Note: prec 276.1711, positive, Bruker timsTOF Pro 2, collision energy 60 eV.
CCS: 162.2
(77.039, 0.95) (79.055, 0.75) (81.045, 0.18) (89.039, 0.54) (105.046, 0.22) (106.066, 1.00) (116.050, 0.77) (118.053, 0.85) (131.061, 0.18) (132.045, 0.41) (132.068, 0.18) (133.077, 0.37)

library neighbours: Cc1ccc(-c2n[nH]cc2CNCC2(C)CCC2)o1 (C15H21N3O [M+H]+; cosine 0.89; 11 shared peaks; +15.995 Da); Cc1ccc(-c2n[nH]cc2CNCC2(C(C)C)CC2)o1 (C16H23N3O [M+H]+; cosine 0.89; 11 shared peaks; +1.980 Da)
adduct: [M+H]+
neutral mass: 275.1634
candidate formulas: C15H21N3O2 (+1.6 ppm), C12H22FN3O3 (-2.5 ppm), C13H26NO3P (-4.4 ppm), C10H21F4N3O (+6.4 ppm); 8 CHNOPSFCl formulas within 10 ppm
formula: C15H21N3O2
fragments: 132.045 C8H6NO+, 118.053 C7H6N2+, 79.055 C6H7+
smiles: Cc1ccc(-c2n[nH]cc2CNCC2CCCOC2)o1
